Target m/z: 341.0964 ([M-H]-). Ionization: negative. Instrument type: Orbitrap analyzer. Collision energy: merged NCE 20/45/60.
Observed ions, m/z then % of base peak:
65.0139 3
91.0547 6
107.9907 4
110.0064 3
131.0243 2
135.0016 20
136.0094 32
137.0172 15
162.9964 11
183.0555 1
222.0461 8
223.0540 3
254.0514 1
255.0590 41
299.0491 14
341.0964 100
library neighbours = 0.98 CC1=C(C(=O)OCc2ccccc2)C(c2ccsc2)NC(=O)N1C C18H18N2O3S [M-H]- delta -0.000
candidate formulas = C18H18N2O3S (-0.4 ppm), C21H14F4 (+1.5 ppm), C12H21Cl2FN4O2 (+3.3 ppm), C12H20ClF5O3 (+4.6 ppm); 43 CHNOPSFCl formulas within 5 ppm
formula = C18H18N2O3S
fragments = 299.0491 C15H11N2O3S-, 255.0590 C14H11N2OS-, 222.0461 C10H10N2O2S-, 162.9964 C7H3N2OS-, 137.0172 C6H5N2S-, 136.0094 C6H4N2S-, 135.0016 C6H3N2S-, 91.0547 C7H7-
rdbe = 11
smiles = Cc1c(C(=O)OC(C)C)sc(NC(=O)Cc2ccccc2)c1C#N
